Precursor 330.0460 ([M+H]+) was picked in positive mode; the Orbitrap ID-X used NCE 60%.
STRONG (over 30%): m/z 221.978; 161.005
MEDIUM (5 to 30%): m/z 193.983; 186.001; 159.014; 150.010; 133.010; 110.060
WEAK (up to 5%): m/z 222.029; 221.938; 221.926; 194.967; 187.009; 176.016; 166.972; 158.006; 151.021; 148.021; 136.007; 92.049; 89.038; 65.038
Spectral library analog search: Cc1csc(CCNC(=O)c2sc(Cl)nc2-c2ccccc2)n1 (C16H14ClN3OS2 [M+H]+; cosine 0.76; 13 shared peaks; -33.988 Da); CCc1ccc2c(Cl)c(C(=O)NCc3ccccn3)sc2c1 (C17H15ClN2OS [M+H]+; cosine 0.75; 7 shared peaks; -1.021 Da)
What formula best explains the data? C16H12ClN3OS
Note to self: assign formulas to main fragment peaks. 221.978 C10H5ClNOS+; 193.983 C9H5ClNS+; 186.001 C10H4NOS+; 159.014 C9H5NS+; 92.049 C6H6N+
Canonical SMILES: c1(C(=O)NCc2ccccn2)sc(Cl)nc1-c1ccccc1
